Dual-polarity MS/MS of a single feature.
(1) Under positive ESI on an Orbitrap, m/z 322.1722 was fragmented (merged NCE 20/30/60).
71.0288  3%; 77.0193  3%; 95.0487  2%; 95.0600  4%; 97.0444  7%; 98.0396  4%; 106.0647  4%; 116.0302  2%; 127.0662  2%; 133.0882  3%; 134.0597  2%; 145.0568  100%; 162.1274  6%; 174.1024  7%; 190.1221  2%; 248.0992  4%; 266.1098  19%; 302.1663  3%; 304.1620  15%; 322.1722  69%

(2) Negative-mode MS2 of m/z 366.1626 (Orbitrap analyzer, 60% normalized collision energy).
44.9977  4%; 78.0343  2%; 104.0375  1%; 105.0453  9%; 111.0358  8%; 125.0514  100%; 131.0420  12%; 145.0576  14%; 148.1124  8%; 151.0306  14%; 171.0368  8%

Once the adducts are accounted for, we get 321.1649 from 322.1722 as [M+H]+; 321.1644 from 366.1626 as [M+HCOO]-.
1. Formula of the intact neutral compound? C17H21F2N3O
2. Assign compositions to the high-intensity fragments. from the [M+HCOO]- precursor, 148.1124 C10H14N-, 145.0576 C6H7F2N2-, 131.0420 C5H5F2N2-, 125.0514 C6H6FN2-, 105.0453 C6H5N2-
3. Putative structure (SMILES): CCC(C)c1ccc(NC(=O)Cn2nc(C(F)F)cc2C)cc1
